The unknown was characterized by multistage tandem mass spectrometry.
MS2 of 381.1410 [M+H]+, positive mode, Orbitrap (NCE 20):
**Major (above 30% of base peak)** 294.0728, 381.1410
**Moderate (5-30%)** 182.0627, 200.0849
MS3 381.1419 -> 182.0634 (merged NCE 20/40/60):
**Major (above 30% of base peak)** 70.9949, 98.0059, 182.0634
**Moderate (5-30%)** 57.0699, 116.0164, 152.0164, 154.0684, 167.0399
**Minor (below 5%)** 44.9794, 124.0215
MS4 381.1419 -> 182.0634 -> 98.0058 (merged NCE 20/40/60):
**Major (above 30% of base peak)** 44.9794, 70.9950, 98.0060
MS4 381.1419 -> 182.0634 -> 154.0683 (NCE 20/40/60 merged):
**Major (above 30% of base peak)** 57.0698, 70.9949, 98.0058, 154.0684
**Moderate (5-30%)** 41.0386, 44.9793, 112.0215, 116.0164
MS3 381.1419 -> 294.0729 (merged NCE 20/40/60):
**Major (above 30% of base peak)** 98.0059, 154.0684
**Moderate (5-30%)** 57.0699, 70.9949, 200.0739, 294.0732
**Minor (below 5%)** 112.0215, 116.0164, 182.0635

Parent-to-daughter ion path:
C17H25N4O2S2+ -(C8H13N3OS)-> C9H12NOS+ -(C5H8O)-> C4H4NS+
C17H25N4O2S2+ -(C8H13N3OS)-> C9H12NOS+ -(CO)-> C8H12NS+
C17H25N4O2S2+ -(C4H9NO)-> C13H16N3OS2+
{"formula": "C17H24N4O2S2", "smiles": "CC(C)(C)c1nc(CC(=O)Nc2nc(CN3CCOCC3)cs2)cs1"}
